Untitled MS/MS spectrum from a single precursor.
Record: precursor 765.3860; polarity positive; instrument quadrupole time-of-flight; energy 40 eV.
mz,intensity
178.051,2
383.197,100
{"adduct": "[2M+H]+", "precursor_ion": "C44H53N4O8+", "formula": "C22H26N2O4", "name": "methyl N-(3-{4-[(4-methoxyphenyl)methyl]piperidine-1-carbonyl}phenyl)carbamate", "smiles": "COC(=O)Nc1cccc(C(=O)N2CCC(Cc3ccc(OC)cc3)CC2)c1"}
